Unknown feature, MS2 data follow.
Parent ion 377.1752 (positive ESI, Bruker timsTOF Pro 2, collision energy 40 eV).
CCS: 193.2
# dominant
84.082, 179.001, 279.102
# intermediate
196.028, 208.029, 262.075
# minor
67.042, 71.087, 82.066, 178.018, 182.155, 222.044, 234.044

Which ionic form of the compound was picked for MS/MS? [M+H]+
m/z 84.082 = C5H10N+
Write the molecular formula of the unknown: C19H25ClN4O2
In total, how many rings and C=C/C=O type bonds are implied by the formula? 9
Structural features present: amide; benzene ring; piperidine; pyrazole; aryl chloride
Canonical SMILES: CCC(CC)C(=O)N1CCC(NC(=O)c2n[nH]c3ccc(Cl)cc23)CC1
